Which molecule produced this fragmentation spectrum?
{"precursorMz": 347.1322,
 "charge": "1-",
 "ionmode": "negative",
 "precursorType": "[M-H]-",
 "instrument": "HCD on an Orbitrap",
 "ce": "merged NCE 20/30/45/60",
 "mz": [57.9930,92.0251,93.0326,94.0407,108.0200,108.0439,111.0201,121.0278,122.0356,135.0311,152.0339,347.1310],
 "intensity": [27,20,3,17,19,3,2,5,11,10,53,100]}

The [M-H]- assignment implies a neutral mass of 347.1322 + 1.0073 = 348.1395 Da.
Filtering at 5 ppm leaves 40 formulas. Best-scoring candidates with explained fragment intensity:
C11H20N6O7 +0.4 ppm, 100%
C17H18F2N4O2 -0.9 ppm, 100%
C12H24N6O2S2 -2.1 ppm, 100%
C12H16N10O3 -3.5 ppm, 100%
C17H18F2N4O2 and C11H20N6O7 tie on the fragments. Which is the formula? C17H18F2N4O2 (-0.9 ppm, RDBE 10).
Assign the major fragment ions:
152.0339 C5H4N4O2-, loss of C12H13F2
135.0311 C5H3N4O-, loss of C12H14F2O
122.0356 C5H4N3O-, loss of C12H13F2NO
121.0278 C5H3N3O-, loss of C12H14F2NO
108.0439 C4H4N4-, loss of C13H13F2O2
108.0200 C4H2N3O-, loss of C13H15F2NO
94.0407 C4H4N3-, loss of C13H13F2NO2
92.0251 C4H2N3-, loss of C13H15F2NO2
57.9930 CNO2-, loss of C16H17F2N3
Class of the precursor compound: Pyrimidines and pyrimidine derivatives
The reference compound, n1cc(C(=O)NO)cnc1NC1(c2ccccc2)CCC(F)(F)CC1, has the formula C17H18F2N4O2.
